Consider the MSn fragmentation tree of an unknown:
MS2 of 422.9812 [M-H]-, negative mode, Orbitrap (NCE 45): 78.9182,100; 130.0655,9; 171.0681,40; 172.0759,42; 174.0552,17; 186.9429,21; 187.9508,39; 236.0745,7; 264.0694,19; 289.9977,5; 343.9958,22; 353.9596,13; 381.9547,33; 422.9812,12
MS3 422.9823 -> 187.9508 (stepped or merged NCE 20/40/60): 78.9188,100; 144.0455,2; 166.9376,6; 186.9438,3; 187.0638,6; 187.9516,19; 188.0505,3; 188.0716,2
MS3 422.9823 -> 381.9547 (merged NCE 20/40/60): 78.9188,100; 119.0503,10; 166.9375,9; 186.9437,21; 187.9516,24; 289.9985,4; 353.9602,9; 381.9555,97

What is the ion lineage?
C17H13BrFN2O3S- -(C11H9NO3S)-> C6H4BrFN-
C17H13BrFN2O3S- -(C2H3N)-> C15H10BrFNO3S-
1. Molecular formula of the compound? C17H14BrFN2O3S
2. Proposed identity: N-(4-BROMO-2-FLUOROPHENYL)-4-(3,5-DIMETHYL-1,2-OXAZOL-4-YL)BENZENE-1-SULFONAMIDE
3. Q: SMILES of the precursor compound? Cc1noc(C)c1-c1ccc(S(=O)(=O)Nc2ccc(Br)cc2F)cc1
